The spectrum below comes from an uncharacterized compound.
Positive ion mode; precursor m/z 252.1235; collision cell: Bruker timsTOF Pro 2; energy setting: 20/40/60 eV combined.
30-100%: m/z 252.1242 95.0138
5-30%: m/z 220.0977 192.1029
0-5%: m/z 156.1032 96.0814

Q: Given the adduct [M+H]+, what is the neutral mass? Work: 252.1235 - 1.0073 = 251.1162 Da.
10 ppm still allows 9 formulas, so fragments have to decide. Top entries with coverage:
C13H17NO4 +1.9 ppm, 100%
C10H18FNO5 -2.7 ppm, 19%
C8H18ClN5O2 +5.3 ppm, 19%
Chosen: C13H17NO4. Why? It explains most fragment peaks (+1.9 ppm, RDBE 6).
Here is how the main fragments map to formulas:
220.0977 C12H14NO3+, loss of methanol (CH4O)
192.1029 C11H14NO2+, loss of C2H4O2
95.0138 C5H3O2+, loss of C8H15NO2
Substructure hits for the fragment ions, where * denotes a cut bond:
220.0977 *C(=O)C1CCN(C(=O)c2ccoc2)CC1C
192.1029 *C1CCN(C(=O)c2ccoc2)CC1C
95.0138 *C(=O)c1ccoc1
Final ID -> c1(C(=O)N2CCC(C(=O)OC)C(C)C2)ccoc1 | C13H17NO4
